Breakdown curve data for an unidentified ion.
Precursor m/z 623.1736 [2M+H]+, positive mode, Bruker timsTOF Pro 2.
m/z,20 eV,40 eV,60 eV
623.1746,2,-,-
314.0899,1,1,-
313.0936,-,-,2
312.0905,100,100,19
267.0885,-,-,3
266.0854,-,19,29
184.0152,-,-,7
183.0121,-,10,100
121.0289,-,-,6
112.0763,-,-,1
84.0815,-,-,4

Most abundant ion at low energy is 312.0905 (C14H18NO5S+); at high energy it is 183.0121 (C8H7O3S+).
Q: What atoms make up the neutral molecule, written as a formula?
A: C14H17NO5S
Q: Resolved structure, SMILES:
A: CC1(C(=O)O)CCN(C(=O)c2ccc(S(C)(=O)=O)cc2)C1
